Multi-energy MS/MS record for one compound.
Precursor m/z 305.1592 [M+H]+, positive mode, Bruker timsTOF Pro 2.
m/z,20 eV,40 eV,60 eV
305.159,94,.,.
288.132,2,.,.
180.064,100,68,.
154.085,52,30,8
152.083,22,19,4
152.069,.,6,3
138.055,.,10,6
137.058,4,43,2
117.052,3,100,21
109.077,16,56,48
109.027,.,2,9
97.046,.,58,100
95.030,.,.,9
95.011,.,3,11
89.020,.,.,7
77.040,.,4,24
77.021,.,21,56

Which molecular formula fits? C13H19F3N4O
Enter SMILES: C(=O)(NCCc1cnn(C)c1)N1CCCC(C(F)(F)F)C1
